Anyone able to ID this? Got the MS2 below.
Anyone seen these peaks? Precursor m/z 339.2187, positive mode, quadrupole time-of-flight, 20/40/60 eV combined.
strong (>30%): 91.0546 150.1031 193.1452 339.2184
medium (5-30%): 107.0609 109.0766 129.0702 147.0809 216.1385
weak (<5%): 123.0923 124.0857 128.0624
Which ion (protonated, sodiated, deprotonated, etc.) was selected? [M+H]+. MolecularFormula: C20H26N4O. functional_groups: amide, aniline nitrogen, benzene ring, piperazine. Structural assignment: Cc1cnc(C)c(N2CCN(C(=O)CCCc3ccccc3)CC2)n1.
